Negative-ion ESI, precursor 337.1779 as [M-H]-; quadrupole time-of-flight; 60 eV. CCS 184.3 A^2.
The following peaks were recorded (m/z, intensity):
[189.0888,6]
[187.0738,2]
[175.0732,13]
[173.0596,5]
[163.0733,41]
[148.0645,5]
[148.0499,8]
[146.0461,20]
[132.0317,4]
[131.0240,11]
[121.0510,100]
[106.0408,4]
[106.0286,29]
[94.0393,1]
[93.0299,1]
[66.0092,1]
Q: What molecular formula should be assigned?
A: C18H22N6O
Q: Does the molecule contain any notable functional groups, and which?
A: alcohol, benzene ring, piperidine, pyrazole, pyrimidine
Q: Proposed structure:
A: Cn1ncc2c(N)nc(N3CCC(c4ccccc4)C(CO)C3)nc21
